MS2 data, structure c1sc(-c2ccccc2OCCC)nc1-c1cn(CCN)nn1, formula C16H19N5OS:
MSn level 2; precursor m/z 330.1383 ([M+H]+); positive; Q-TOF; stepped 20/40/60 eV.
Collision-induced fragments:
strong (>30%): 108.0690 217.0438 259.0833 302.1328 330.1390 [C16H20N5OS+]
medium (5-30%): 120.0452 141.0487 190.0330 [C10H8NOS+]
Collision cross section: 176.5
